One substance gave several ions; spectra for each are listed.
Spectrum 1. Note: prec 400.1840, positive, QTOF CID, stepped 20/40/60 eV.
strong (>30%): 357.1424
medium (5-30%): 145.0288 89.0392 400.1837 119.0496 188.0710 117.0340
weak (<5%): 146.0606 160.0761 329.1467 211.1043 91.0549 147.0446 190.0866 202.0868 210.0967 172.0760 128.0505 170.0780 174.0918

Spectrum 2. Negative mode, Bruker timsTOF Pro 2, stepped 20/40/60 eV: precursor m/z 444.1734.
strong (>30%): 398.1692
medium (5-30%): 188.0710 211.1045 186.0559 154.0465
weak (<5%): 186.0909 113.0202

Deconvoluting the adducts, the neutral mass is 399.1767 from 400.1840 as [M+H]+, 399.1752 from 444.1734 as [M+HCOO]-.
Q: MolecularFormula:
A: C22H23F2N3O2
Q: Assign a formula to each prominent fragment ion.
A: from the [M+HCOO]- precursor, 398.1692 C22H22F2N3O2-, 211.1045 C11H13F2N2-, 188.0710 C11H10NO2-, 186.0559 C11H8NO2-, 154.0465 C8H6F2N-
Q: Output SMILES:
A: CN1CC(C(=O)N2CCCN(c3ccc(F)c(F)c3)CC2)c2ccccc2C1=O
Q: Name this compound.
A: 4-[4-(3,4-difluorophenyl)-1,4-diazepane-1-carbonyl]-2-methyl-1,2,3,4-tetrahydroisoquinolin-1-one
